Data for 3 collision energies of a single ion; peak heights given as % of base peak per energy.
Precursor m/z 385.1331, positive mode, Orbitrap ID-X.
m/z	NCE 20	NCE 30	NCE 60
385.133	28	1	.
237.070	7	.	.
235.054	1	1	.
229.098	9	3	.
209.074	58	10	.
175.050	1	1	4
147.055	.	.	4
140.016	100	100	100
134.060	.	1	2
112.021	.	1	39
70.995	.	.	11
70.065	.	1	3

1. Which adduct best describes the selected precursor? [M+H]+
2. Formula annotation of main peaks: 209.074 C10H13N2OS+, 140.016 C6H6NOS+, 112.021 C5H6NS+
3. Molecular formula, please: C19H20N4O3S
4. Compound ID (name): 5-[1-(2,4-DIMETHYL-1,3-THIAZOLE-5-CARBONYL)PYRROLIDIN-2-YL]-3-(4-METHOXYPHENYL)-1,2,4-OXADIAZOLE
5. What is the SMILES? COc1ccc(-c2noc(C3CCCN3C(=O)c3sc(C)nc3C)n2)cc1
